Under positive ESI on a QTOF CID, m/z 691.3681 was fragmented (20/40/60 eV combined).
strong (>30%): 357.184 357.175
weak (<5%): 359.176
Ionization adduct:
[2M+Na]+
Mass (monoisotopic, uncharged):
334.1893
Best-fit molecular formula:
C18H26N2O4
